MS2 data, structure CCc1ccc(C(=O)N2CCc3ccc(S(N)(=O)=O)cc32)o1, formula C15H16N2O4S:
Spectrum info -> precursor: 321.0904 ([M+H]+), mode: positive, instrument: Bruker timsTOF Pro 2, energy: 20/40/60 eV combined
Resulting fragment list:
- 95.0494 (2)
- 108.0208 (3)
- 121.0289 (9)
- 123.0446 (100)
- 156.0811 (2)
- 169.0886 (3)
- 170.0633 (2)
- 182.0968 (4)
- 184.0763 (8)
- 184.1127 (3)
- 212.1072 (10)
- 239.0944 (48)
- 240.1020 (83)
- 304.0646 (9)
- 321.0905 (15)
CCS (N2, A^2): 176.8
